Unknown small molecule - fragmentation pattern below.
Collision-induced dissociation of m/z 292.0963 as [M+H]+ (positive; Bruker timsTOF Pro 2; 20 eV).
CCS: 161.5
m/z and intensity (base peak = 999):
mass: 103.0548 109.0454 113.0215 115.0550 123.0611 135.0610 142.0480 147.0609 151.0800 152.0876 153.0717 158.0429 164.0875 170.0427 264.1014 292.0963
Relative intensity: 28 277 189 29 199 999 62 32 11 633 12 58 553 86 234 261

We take [M+H]+, so the intact neutral weighs 292.0963 - 1.0073 = 291.0890 Da.
Accurate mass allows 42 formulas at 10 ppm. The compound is C13H13F4NO2 (+2.7 ppm, 6 rings plus double bonds).
Major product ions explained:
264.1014 C12H14F4NO+, loss of carbon monoxide (CO)
164.0875 C10H11FN+, loss of C3H3F3O2
152.0876 C6H12F2NO+, loss of C7H2F2O
135.0610 C9H8F+, loss of C4H6F3NO2
113.0215 C3H4F3O+, loss of C10H10FNO
Substructures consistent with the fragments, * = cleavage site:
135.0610 *C1CC1c1ccc(F)cc1
113.0215 *COCC(F)(F)F
Annotation: O=C(COCC(F)(F)F)NC1CC1c1ccc(F)cc1, C13H13F4NO2
